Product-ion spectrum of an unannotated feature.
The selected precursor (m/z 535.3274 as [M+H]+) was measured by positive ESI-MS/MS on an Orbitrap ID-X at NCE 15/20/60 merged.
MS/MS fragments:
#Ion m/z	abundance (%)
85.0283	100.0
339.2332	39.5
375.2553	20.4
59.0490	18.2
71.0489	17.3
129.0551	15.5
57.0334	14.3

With [M+H]+ as the ion type, we get M = 535.3274 - 1.0073 = 534.3201.
Within 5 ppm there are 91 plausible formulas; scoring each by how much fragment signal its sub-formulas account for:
C21H40F2N10O4 -0.2 ppm, 100%
C31H42N4O4 -0.9 ppm, 100%
C22H44FN8O4P -1.1 ppm, 100%
C30H46O8 +1.6 ppm, 100%
Fragment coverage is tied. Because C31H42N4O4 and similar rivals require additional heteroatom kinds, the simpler C30H46O8 is chosen (+1.6 ppm; RDBE 8).
Peak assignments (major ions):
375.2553 C23H35O4+, loss of C7H12O4
339.2332 C23H31O2+, loss of C7H16O6
129.0551 C6H9O3+, loss of C24H38O5
85.0283 C4H5O2+, loss of C26H42O6
71.0489 C4H7O+, loss of C26H40O7
59.0490 C3H7O+, loss of C27H40O7
57.0334 C3H5O+, loss of C27H42O7
Fragment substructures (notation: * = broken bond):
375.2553 *OC1CCC2(C)C(CCC3C2CCC2(C)C(C4=CC(=O)OC4)CCC32O)C1
339.2332 *C1CCC2(C)C(CCC3C2CCC2(C)C(C4=CC(=O)OC4)CCC32*)C1
129.0551 *C1OC(C)C(O)C(*)C1O
85.0283 *C1=CC(=O)OC1
Classification: Steroids and steroid derivatives / Steroid lactones
On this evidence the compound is Neriifolin (C30H46O8), SMILES COC1C(O)C(C)OC(OC2CCC3(C)C(CCC4C3CCC3(C)C(C5=CC(=O)OC5)CCC43O)C2)C1O.
Stereochemistry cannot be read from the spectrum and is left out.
